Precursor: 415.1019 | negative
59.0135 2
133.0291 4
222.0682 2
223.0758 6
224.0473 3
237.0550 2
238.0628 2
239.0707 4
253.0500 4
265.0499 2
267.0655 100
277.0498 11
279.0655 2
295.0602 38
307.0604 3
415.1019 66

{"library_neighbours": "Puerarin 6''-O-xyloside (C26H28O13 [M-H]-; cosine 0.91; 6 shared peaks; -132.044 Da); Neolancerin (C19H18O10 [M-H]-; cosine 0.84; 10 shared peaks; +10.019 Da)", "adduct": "[M-H]-", "neutral_mass": "416.1107", "formula": "C21H20O9", "precursor_ion": "C21H19O9-", "fragments": "295.0602 C17H11O5-; 277.0498 C17H9O4-; 267.0655 C16H11O4-; 253.0500 C15H9O4-; 223.0758 C15H11O2-", "rdbe": "12", "groups": "phenol; alcohol; benzene ring", "name": "Puerarin", "smiles": "c1cc(O)ccc1-c1coc2c(C3OC(CO)C(O)C(O)C3O)c(O)ccc2c1=O", "reported_from": "Pueraria montana, Pueraria tuberosa, Pueraria edulis, Pueraria calycina", "instrument": "Orbitrap ID-X", "collision_energy": "NCE 20/45/60 merged"}
